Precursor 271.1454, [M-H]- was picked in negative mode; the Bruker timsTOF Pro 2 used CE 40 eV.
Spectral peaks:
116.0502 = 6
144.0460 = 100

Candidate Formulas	C16H20N2O2 (+0.7 ppm), C14H25O3P (-5.3 ppm), C11H20F4N2O (+5.5 ppm); 14 CHNOPSFCl formulas within 10 ppm
Formula	C16H20N2O2
Fragments	144.0460 C9H6NO-, 116.0502 C8H6N-
Smiles	CCC(C)(CC)NC(=O)c1cc2ccccc2c(=O)[nH]1
